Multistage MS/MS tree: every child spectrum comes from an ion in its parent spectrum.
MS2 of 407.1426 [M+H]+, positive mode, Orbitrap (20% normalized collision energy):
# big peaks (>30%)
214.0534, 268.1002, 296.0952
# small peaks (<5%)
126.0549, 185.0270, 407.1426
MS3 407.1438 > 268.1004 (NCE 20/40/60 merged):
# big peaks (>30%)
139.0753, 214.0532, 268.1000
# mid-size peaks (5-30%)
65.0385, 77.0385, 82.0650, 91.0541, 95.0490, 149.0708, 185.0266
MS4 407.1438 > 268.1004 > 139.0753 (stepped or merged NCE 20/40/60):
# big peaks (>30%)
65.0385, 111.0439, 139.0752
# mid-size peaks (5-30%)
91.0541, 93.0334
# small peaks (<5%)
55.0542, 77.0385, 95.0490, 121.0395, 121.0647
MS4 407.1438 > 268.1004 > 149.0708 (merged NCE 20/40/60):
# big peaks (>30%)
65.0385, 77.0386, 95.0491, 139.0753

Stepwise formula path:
C20H24FN2O4S+ -(C7H6FNO)-> C13H18NO3S+
1. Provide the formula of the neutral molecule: C20H23FN2O4S
2. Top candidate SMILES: CCOc1cccc(S(=O)(=O)N2CCC(C(=O)Nc3ccc(F)cc3)CC2)c1
